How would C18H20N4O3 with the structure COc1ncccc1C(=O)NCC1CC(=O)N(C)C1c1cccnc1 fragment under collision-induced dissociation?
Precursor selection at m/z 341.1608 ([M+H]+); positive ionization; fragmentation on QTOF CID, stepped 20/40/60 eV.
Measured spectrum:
mz[78.034]=12 "C5H4N+"
mz[80.050]=5 "C5H6N+"
mz[106.029]=3 "C6H4NO+"
mz[108.045]=4 "C6H6NO+"
mz[136.040]=100 "C7H6NO2+"
mz[177.103]=8 "C10H13N2O+"
mz[341.162]=57 "C18H21N4O3+"
